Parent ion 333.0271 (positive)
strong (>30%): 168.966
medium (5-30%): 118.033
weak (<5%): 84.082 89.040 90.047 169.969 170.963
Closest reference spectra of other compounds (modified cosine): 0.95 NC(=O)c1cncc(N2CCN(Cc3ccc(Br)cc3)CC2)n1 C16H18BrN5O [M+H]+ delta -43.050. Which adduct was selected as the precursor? [M+H]+. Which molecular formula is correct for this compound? C12H17BrN2O2S. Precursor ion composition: C12H18BrN2O2S+. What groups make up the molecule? primary amine, sulfonamide, benzene ring, pyrrolidine, aryl bromide. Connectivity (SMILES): C1CCC(CN)N1S(=O)(=O)Cc1ccc(Br)cc1. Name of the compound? 1-{1-[(4-bromophenyl)methanesulfonyl]pyrrolidin-2-yl}methanamine. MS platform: Bruker timsTOF Pro 2. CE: 40 eV. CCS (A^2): 164.7.
